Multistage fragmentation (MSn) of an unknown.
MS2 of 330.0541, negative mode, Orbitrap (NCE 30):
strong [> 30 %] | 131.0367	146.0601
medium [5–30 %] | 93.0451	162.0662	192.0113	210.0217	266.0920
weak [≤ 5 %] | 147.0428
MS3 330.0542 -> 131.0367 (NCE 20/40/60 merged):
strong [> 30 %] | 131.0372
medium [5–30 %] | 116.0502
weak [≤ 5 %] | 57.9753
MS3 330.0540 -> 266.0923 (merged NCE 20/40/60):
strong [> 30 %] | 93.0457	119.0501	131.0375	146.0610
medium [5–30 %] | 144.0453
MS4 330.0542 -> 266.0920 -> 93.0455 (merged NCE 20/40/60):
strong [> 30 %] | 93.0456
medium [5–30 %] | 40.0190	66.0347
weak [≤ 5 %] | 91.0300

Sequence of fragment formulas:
C15H12N3O4S- -(C7H7N2O3S)-> C8H5NO-
C15H12N3O4S- -(O2S)-> C15H12N3O2- -(C10H7NO2)-> C5H5N2-
Adduct	[M-H]-
Formula	C15H13N3O4S
Class	Benzothiazines
Smiles	CN1C(C(=O)Nc2ccccn2)=C(O)c2ccccc2S1(=O)=O
Name	piroxicam
